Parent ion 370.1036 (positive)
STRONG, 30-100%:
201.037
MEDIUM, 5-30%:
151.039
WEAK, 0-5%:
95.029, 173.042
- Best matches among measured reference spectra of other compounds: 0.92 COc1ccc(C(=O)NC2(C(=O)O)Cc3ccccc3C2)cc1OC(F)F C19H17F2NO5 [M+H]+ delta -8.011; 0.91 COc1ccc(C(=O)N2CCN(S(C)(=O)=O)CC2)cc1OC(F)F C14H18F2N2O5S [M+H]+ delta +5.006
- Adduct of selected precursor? [M+H]+
- Neutral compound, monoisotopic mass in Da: 369.0959
- Determine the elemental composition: C16H17F2N3O3S
- Inferred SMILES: COc1ccc(C(=O)N2CCN(c3nccs3)CC2)cc1OC(F)F
- MS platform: Bruker timsTOF Pro 2
- Which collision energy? 40 eV
- Collision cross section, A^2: 179.7
